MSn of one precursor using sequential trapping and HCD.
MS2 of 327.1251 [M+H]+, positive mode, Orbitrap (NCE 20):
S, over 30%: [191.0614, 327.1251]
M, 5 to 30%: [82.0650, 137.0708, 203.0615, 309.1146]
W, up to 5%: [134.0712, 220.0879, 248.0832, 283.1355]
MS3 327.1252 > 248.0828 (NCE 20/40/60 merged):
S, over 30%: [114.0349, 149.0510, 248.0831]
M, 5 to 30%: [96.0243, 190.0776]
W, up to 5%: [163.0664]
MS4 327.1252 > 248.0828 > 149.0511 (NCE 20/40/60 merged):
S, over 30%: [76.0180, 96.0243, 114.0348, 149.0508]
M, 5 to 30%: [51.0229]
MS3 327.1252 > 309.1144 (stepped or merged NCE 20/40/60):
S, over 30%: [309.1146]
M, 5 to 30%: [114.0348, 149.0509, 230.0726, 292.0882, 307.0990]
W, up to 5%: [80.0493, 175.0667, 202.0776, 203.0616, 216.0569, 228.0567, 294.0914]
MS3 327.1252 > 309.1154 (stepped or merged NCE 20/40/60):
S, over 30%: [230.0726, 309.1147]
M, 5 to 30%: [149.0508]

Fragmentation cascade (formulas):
C17H16FN4O2+ -(C5H5N)-> C12H11FN3O2+ -(C4H5NO2)-> C8H6FN2+
C17H16FN4O2+ -(H2O)-> C17H14FN4O+
C17H16FN4O2+ -(H2O)-> C17H14FN4O+
{"formula": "C17H15FN4O2", "smiles": "O=C(Cn1cccc1)N1CCc2nc3ccc(F)cn3c(=O)c2C1"}
